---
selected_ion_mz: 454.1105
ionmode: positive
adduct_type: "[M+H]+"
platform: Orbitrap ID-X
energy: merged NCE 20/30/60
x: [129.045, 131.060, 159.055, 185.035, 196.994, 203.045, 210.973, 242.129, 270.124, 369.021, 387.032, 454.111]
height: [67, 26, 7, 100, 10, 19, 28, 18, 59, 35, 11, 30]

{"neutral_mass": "453.1026", "precursor_ion": "C22H21ClN5O2S+", "fragments": "369.021 C17H10ClN4O2S+, 270.124 C15H16N3O2+, 210.973 C8H4ClN2OS+, 185.035 C10H5N2O2+, 129.045 C8H5N2+", "neutral_losses": "C5H11N (piperidine) to 369.021", "formula": "C22H20ClN5O2S", "rdbe": "15", "class": "Organoheterocyclic compounds > Benzopyrazoles > Indazoles", "groups": "amide; benzene ring; piperidine; pyrazole; thiazole; aryl chloride", "smiles": "O=C(Cn1nc(C(=O)N2CCCCC2)c2ccccc21)Nc1nc2ccc(Cl)cc2s1", "name": "N~1~-(6-CHLORO-1,3-BENZOTHIAZOL-2-YL)-2-[3-(PIPERIDINOCARBONYL)-1H-INDAZOL-1-YL]ACETAMIDE"}
